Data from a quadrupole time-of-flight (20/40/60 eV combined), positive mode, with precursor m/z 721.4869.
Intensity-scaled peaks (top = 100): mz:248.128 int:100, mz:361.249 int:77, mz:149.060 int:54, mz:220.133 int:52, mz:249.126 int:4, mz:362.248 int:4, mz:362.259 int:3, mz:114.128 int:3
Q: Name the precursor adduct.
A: [2M+H]+
Q: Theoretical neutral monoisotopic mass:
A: 360.2413
Q: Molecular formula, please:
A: C21H32N2O3
Q: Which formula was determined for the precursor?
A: C42H65N4O6+
Q: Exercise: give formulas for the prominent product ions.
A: 361.249 C21H33N2O3+, 248.128 C14H18NO3+, 220.133 C13H18NO2+, 149.060 C9H9O2+, 114.128 C7H16N+
Q: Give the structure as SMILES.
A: CCOc1ccccc1C(=O)NC(C(=O)NC1CCCCCC1)C(C)C
